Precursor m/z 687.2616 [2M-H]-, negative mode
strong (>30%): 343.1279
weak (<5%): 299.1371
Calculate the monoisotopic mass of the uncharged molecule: 344.1348
Which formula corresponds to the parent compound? C16H19F3N2O3
Determine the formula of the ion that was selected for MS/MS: C32H37F6N4O6-
Formula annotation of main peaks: 343.1279 C16H18F3N2O3-
Which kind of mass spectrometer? Bruker timsTOF Pro 2
Collision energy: 20 eV
CCS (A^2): 243.3
